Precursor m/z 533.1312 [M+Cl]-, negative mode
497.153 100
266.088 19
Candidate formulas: C24H21F3N6O3 (-1.9 ppm), C17H32ClF4N4O2PS (+2.0 ppm), C24H32FO6PS (-4.7 ppm); 212 CHNOPSFCl formulas within 5 ppm. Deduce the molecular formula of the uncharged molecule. C24H21F3N6O3. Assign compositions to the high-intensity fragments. 497.153 C24H20F3N6O3-. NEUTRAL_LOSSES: ClH (hydrogen chloride) to 497.153. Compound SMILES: CCOCCn1cc(C(=O)Nc2ccc(-n3nc(-c4cccnc4)cc3C(F)(F)F)cn2)ccc1=O. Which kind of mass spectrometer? Orbitrap ID-X. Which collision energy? NCE 15.
